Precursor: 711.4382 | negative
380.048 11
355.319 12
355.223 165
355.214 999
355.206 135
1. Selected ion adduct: [2M-H]-
2. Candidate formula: C20H28N4O2
3. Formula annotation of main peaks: 355.214 C20H27N4O2-
4. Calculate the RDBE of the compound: 9
5. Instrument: Bruker timsTOF Pro 2
6. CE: 60 eV
7. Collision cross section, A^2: 273.4
